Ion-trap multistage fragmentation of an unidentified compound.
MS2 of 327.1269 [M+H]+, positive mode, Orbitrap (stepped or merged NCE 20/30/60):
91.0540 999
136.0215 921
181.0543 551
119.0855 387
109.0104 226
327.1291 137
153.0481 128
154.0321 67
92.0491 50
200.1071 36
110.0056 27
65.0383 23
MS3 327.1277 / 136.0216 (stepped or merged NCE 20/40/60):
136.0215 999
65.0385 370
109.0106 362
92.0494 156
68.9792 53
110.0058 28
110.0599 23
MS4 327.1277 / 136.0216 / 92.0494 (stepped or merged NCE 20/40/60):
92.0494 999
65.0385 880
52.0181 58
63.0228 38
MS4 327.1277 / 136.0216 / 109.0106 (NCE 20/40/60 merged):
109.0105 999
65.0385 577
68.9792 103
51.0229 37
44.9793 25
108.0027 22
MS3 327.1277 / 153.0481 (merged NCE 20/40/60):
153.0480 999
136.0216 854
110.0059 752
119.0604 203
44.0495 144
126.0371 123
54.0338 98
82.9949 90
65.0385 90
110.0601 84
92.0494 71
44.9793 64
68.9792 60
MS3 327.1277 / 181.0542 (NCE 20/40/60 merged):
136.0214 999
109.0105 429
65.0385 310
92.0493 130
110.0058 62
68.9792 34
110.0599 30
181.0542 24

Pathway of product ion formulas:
C17H19N4OS+, minus C10H10O gives C7H9N4S+
1. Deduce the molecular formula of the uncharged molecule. C17H18N4OS
2. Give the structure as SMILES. CCC(C(=O)NCc1cn(-c2cccs2)nn1)c1ccccc1
